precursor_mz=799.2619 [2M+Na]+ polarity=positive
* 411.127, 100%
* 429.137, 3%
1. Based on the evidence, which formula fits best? C22H20N4OS
2. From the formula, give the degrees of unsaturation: 15
3. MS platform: Bruker timsTOF Pro 2
4. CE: 40 eV
5. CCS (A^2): 280.6
